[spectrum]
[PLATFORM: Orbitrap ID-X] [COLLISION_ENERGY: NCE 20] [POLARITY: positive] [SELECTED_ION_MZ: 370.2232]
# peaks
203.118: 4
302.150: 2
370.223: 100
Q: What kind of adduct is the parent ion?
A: [M+H]+
Q: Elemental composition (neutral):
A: C20H27N5O2
Q: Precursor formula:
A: C20H28N5O2+
Q: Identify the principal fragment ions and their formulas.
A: 203.118 C12H15N2O+
Q: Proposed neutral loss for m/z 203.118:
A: C8H13N3O
Q: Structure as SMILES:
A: O1CCCC1Cn1cc(NC(=O)c2ccc(N3CCC(C)CC3)nc2)cn1
